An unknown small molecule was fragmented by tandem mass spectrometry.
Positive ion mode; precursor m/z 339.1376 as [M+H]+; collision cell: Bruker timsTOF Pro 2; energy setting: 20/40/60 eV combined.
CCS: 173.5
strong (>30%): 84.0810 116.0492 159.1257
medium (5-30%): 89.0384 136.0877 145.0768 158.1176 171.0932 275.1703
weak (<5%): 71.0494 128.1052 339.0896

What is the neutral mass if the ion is [M+H]+? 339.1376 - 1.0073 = 338.1303 Da.
Mass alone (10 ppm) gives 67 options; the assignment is C16H22N2O4S, error +0.9 ppm, RDBE 7.
How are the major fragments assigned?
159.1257 C8H17NO2+, loss of C8H6NO2S
158.1176 C8H16NO2+, loss of C8H7NO2S
128.1052 C7H14NO+, loss of C9H9NO3S
116.0492 C8H6N+, loss of C8H17NO4S
89.0384 C7H5+, loss of C9H18N2O4S
84.0810 C5H10N+, loss of C11H13NO4S
71.0494 C4H7O+, loss of C12H16N2O3S
The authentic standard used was 3-({[6-(methoxymethyl)-2,2-dimethylmorpholin-4-yl]sulfonyl}methyl)benzonitrile, C16H22N2O4S, SMILES COCC1CN(S(=O)(=O)Cc2cccc(C#N)c2)CC(C)(C)O1.
Isomers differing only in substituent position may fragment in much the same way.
